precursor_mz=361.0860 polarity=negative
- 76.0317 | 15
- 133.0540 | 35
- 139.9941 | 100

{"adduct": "[M-H]-", "candidate_formulas": "C17H18N2O5S (-1.0 ppm), C17H15F5O3 (-2.4 ppm), C13H21ClF2O7 (-3.1 ppm), C13H14N8O3S (+6.4 ppm); 127 CHNOPSFCl formulas within 10 ppm", "formula": "C17H18N2O5S", "precursor_ion": "C17H17N2O5S-", "groups": "ester, amide, methoxy, aniline nitrogen, sulfonamide, benzene ring", "smiles": "CNC(=O)c1ccc(S(=O)(=O)N(C)c2ccccc2C(=O)OC)cc1", "instrument": "Bruker timsTOF Pro 2", "collision_energy": "40 eV", "ccs": "181.8"}
